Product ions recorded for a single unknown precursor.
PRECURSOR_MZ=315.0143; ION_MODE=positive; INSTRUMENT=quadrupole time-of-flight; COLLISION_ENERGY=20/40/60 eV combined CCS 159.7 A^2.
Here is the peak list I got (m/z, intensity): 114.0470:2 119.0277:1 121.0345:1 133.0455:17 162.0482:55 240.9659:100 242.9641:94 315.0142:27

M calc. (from [M+H]+): 315.0143 - 1.0073 = 314.0070 Da
The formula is C12H12BrFN2O2 (+1.3 ppm, RDBE 7).
Product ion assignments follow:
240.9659 C10H7BrFO+, loss of C2H6N2O
162.0482 C10H7FO+, loss of C2H6BrN2O
133.0455 C9H6F+, loss of C3H7BrN2O2
These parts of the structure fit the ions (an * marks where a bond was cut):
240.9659 *C1CC(*)(C)Oc2c(F)cc(Br)cc21
Result: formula C12H12BrFN2O2, SMILES CN1C(=O)NC2CC1(C)Oc1c(F)cc(Br)cc12
Alternative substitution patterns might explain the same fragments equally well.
